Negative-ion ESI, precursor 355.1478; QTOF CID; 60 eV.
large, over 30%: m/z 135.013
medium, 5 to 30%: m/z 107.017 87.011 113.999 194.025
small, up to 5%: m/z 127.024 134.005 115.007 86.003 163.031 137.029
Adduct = [M-H]-
Precursor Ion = C17H21F2N2O4-
Formula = C17H22F2N2O4
Rdbe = 7
Smiles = COC(=O)c1cc(NC(=O)C(C)NC(=O)CC(C)(C)C)c(F)cc1F
